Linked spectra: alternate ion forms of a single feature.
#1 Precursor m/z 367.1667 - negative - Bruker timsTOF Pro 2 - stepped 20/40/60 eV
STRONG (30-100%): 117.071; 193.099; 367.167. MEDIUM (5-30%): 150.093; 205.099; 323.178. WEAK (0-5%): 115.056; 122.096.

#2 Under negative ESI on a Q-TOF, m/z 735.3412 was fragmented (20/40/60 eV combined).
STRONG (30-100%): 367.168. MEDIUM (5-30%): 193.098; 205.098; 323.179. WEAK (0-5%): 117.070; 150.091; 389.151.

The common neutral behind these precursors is 368.1740 from 367.1667 as [M-H]-; 368.1742 from 735.3412 as [2M-H]-.
1. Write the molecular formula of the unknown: C21H24N2O4
2. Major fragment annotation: from the [M-H]- precursor, 323.178 C20H23N2O2-, 205.099 C11H13N2O2-, 193.099 C10H13N2O2-, 150.093 C9H12NO-, 117.071 C9H9-
3. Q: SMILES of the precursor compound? Oc1cc(C(=O)N2CC(C(=O)O)C(c3ccccc3)C2)cc(CC(C)C)n1
